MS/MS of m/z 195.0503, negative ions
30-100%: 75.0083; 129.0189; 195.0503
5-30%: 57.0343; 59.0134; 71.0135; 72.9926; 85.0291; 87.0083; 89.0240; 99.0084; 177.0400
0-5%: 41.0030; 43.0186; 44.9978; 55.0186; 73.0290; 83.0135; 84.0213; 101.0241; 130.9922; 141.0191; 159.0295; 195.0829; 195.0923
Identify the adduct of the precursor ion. [M-H]-. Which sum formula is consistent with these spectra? C6H12O7. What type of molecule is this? Organooxygen compounds / Carbohydrates and carbohydrate conjugates. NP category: Carbohydrates; Saccharides. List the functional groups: carboxylic acid, alcohol. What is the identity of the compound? gluconic acid. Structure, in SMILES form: O=C(O)C(O)C(O)C(O)C(O)CO. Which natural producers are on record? Escherichia coli, Arabidopsis thaliana, Vicia faba and others. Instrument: Orbitrap ID-X, MSn scans merged into one pseudo-MS2. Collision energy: NCE 20/30/40/60 merged.
